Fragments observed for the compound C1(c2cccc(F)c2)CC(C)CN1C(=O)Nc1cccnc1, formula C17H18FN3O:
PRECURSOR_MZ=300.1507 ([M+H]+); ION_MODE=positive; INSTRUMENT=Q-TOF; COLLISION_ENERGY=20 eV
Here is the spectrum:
# major, 30-100%
121.0400 [C6H5N2O+] 180.1189 [C11H15FN+] 300.1512 [C17H19FN3O+]
# moderate, 5-30%
163.0923 [C11H12F+]
Ion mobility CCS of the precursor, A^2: 172.6
